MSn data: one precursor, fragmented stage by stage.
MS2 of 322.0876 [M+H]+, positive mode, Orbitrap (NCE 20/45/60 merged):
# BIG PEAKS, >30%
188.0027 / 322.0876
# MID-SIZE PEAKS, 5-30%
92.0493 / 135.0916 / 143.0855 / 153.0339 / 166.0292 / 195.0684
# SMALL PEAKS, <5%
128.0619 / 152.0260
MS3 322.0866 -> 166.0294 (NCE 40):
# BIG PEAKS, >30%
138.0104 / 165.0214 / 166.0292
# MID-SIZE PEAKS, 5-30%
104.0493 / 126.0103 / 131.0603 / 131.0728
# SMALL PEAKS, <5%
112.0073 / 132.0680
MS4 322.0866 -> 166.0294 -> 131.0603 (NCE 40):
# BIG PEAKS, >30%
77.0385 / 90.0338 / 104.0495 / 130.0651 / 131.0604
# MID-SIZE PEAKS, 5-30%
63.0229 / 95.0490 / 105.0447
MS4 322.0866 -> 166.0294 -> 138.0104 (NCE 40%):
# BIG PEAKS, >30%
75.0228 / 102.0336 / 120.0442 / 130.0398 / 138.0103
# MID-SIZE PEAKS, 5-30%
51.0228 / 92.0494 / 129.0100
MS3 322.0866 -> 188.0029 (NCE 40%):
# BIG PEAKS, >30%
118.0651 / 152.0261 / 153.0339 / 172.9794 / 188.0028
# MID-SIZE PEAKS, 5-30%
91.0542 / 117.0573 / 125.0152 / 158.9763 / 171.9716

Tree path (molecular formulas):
C16H18Cl2N3+ -(C8H11ClN)-> C8H7ClN2+ -(Cl)-> C8H7N2+
C16H18Cl2N3+ -(C8H11ClN)-> C8H7ClN2+ -(CH2N)-> C7H5ClN+
C16H18Cl2N3+ -(C8H10N2)-> C8H8Cl2N+
Formula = C16H17Cl2N3
Smiles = Clc1cccc(N2CCN(Cc3ccncc3)CC2)c1Cl
Name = 1-(2,3-dichlorophenyl)-4-[(pyridin-4-yl)methyl]piperazine
